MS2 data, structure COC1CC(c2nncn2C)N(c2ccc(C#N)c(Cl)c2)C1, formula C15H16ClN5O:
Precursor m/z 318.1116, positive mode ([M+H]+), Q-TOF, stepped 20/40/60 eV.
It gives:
strong (>30%): 168.0692 203.0381 235.0644
medium (5-30%): 141.0580
weak (<5%): 84.0567 140.0504 163.0069 318.1125
